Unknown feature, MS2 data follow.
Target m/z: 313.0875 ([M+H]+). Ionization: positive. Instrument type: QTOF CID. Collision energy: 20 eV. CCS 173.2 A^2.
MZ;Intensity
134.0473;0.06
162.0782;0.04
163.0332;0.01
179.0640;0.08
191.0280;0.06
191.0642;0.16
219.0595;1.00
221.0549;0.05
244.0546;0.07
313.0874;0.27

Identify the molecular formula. C14H12N6OS
Structural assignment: c1nc(C#N)nn1CC(=O)N(CC)c1nc2ccccc2s1
